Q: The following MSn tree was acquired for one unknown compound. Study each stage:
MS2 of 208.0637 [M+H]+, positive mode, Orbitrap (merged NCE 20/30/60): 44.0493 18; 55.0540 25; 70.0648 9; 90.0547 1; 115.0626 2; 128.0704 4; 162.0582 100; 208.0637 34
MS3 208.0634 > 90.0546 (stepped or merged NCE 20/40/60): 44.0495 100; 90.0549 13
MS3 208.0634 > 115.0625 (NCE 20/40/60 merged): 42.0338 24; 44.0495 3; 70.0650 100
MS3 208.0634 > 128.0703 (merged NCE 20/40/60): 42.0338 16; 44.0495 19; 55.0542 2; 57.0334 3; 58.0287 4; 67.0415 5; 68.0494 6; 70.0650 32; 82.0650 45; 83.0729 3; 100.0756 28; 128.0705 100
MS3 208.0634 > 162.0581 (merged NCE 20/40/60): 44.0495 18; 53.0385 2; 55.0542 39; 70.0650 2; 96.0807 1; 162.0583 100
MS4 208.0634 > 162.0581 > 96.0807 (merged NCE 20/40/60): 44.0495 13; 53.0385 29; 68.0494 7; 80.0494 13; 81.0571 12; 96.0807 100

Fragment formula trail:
C7H14NO4S+ -(C4H6O2S)-> C3H8NO2+
C7H14NO4S+ -(C2H5O2S)-> C5H9NO2+
C7H14NO4S+ -(CH4O2S)-> C6H10NO2+
C7H14NO4S+ -(CH2O2)-> C6H12NO2S+ -(H2O2S)-> C6H10N+
{"formula": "C7H13NO4S", "smiles": "C1(N(C)CC(=O)O)CCS(=O)(=O)C1"}
